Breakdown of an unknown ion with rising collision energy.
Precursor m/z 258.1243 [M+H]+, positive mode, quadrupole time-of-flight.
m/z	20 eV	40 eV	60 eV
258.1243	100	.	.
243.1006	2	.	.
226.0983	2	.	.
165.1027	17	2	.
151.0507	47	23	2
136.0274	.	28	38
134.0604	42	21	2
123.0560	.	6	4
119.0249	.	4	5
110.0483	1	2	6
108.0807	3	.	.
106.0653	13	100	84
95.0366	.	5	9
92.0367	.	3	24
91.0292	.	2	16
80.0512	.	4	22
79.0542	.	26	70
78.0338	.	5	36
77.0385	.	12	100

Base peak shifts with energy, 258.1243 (C14H16N3O2+) first, then 77.0385 (C6H5+) at the top of the ramp.
FORMULA: C14H15N3O2
SMILES: COc1ncccc1NC(=O)c1cccn1C1CC1
